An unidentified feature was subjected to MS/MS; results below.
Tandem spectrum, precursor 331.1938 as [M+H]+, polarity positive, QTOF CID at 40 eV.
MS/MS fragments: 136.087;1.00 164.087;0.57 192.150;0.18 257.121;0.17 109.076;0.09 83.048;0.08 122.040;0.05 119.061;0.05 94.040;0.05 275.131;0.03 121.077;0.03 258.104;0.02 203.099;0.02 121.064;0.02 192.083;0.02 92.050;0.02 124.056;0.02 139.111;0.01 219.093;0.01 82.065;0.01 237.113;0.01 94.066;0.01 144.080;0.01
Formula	C18H23FN4O
Name	3-[(1-tert-butyl-1H-pyrazol-4-yl)amino]-1-(2-fluorophenyl)piperidin-2-one
Smiles	CC(C)(C)n1cc(NC2CCCN(c3ccccc3F)C2=O)cn1
